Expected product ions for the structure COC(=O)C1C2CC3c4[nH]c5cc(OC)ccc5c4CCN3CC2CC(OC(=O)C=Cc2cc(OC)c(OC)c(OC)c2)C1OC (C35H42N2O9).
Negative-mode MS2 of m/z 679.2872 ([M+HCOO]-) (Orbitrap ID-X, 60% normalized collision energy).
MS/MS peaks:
big peaks [> 30 %]: 119.013, 133.065 [C9H9O-], 134.037 [C8H6O2-], 147.008, 149.024 [C8H5O3-], 163.040 [C9H7O3-], 175.003, 190.027, 205.050 [C11H9O4-], 237.076 [C12H13O5-] | mid-size peaks [5–30 %]: 249.102 [C16H13N2O-]
